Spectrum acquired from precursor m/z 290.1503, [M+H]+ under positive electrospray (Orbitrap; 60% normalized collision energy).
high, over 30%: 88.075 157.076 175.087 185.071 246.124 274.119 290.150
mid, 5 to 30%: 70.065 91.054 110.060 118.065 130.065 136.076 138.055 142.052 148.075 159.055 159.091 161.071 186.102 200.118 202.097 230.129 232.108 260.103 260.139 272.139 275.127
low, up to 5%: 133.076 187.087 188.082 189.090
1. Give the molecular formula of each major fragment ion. 274.119 C14H16N3O3+, 246.124 C13H16N3O2+, 185.071 C11H9N2O+, 157.076 C10H9N2+, 88.075 C4H10NO+
2. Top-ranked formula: C15H19N3O3
3. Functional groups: alcohol, aniline nitrogen, pyridine, morpholine, pyrimidine
4. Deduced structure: Cc1cc(C(C)O)c2nc(N3CCOCC3)cc(=O)n2c1
